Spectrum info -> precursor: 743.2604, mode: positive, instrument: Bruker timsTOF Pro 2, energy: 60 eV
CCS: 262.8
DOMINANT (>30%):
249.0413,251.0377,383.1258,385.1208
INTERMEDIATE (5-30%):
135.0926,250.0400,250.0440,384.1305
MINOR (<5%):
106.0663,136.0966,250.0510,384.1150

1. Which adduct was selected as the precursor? [2M+Na]+
2. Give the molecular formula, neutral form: C18H21ClN4O2
3. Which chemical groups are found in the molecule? amide; benzene ring; pyrazole; aryl chloride
4. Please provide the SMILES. CC(NC(=O)c1ccccc1Cl)C(=O)NC1CCCc2c1cnn2C
